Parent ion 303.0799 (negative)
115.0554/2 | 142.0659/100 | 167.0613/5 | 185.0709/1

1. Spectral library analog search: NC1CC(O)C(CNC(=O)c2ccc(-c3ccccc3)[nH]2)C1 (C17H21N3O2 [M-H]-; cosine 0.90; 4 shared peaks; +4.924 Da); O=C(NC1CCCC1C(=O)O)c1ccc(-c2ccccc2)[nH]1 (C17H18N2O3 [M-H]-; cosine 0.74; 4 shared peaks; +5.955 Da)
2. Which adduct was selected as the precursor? [M-H]-
3. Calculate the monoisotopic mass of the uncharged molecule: 304.0882
4. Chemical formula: C15H16N2O3S
5. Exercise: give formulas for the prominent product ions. 167.0613 C11H7N2-; 142.0659 C10H8N-
6. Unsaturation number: 9
7. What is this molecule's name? N-(1,1-dioxo-1lambda6-thiolan-3-yl)-4-phenyl-1H-pyrrole-3-carboxamide
8. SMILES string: O=C(NC1CCS(=O)(=O)C1)c1c[nH]cc1-c1ccccc1
9. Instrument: Bruker timsTOF Pro 2
10. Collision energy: 40 eV
11. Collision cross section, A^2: 188.2
